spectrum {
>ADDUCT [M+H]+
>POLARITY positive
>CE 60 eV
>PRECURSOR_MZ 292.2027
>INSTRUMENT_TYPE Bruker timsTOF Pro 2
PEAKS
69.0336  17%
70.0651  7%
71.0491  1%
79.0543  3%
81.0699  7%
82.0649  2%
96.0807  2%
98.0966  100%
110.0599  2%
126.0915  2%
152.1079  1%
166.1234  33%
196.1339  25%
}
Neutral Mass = 291.1947
Precursor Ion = C16H26N3O2+
Fragments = 196.1339 C11H18NO2+; 166.1234 C10H16NO+; 98.0966 C6H12N+; 70.0651 C4H8N+; 69.0336 C4H5O+
Formula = C16H25N3O2
Rdbe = 6
Groups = amide; piperidine; pyrazole
Smiles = Cc1cc(C)n(CC2CCCCN2C(=O)C2CCOC2)n1
Name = 2-[(3,5-dimethyl-1H-pyrazol-1-yl)methyl]-1-(oxolane-3-carbonyl)piperidine
